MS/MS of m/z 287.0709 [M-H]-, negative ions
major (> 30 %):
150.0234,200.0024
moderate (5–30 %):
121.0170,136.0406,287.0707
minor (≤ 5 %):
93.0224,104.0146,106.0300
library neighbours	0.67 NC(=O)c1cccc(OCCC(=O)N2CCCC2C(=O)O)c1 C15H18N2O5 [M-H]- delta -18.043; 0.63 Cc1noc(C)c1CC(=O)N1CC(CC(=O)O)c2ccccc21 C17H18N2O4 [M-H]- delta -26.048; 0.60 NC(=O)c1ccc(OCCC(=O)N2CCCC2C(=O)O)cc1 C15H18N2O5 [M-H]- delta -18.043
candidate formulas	C11H16N2O5S (+0.6 ppm), C13H13N4O2P (+2.0 ppm), C12H18ClN2O2P (-4.4 ppm), C7H18ClN4O4P (+9.6 ppm), C9H10F6N4 (-9.7 ppm); 53 CHNOPSFCl formulas within 10 ppm
formula	C11H16N2O5S
fragments	200.0024 C7H6NO4S-, 150.0234 C4H8NO3S-, 136.0406 C7H6NO2-, 121.0170 C6H3NO2-, 106.0300 C6H4NO-
groups	phenol; methoxy; aniline nitrogen; sulfonamide; benzene ring; morpholine
name	N-(2-hydroxy-3-methoxyphenyl)morpholine-4-sulfonamide
smiles	c1cc(NS(=O)(=O)N2CCOCC2)c(O)c(OC)c1
instrument	Bruker timsTOF Pro 2
collision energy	20 eV
ccs	160.3
